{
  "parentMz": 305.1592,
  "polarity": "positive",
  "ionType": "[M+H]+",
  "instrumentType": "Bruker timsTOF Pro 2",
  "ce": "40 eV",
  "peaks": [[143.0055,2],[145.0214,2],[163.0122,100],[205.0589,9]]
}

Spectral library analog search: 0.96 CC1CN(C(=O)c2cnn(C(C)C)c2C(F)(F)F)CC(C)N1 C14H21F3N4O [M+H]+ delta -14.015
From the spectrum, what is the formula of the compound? C13H19F3N4O
What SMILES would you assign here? CC(C)n1ncc(C(=O)N2CCCNCC2)c1C(F)(F)F
